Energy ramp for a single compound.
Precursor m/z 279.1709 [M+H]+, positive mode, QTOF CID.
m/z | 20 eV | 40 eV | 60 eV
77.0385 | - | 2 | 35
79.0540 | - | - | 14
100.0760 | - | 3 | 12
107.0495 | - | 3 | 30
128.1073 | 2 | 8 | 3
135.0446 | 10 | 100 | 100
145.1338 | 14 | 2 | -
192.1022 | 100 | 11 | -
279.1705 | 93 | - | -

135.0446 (C8H7O2+) becomes the base peak at high energy, while 192.1022 (C11H14NO2+) holds that role at low energy.
Main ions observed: 192.1022 C11H14NO2+, 145.1338 C7H17N2O+, 135.0446 C8H7O2+, 107.0495 C7H7O+, 100.0760 C5H10NO+, 79.0540 C6H7+, 77.0385 C6H5+. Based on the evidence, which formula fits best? C15H22N2O3. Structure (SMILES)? Cc1ccc(C(=O)NCCCN2CCOCC2)c(O)c1.
